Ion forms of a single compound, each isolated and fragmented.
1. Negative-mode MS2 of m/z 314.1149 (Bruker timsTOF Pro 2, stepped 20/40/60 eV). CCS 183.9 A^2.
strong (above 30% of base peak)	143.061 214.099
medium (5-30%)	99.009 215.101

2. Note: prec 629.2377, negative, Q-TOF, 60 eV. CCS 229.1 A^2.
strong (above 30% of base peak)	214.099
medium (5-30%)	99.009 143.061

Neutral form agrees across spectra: 315.1222 from 314.1149 as [M-H]-, 315.1225 from 629.2377 as [2M-H]-.
Which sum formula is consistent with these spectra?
C16H17N3O4
Assign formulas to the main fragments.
from the [M-H]- precursor, 214.099 C12H12N3O-; 143.061 C9H7N2-; 99.009 C4H3O3-
Resolved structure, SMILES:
CCNC(=O)c1cc(NC(=O)CCC(=O)O)nc2ccccc12
